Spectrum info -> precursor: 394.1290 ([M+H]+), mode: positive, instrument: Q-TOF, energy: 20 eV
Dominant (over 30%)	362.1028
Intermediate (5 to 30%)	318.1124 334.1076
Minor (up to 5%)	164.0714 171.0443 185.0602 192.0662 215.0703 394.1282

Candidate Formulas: C13H21FN5O6P (+1.0 ppm), C22H19NO6 (+1.2 ppm), C13H24ClF3N3O3P (+5.4 ppm); 135 CHNOPSFCl formulas within 10 ppm
Formula: C22H19NO6
Fragments: 362.1028 C21H16NO5+, 334.1076 C20H16NO4+, 318.1124 C20H16NO3+
Rdbe: 14
Smiles: COC(=O)c1ccc2ccccc2c1OCC(=O)Nc1ccc2c(c1)OCCO2
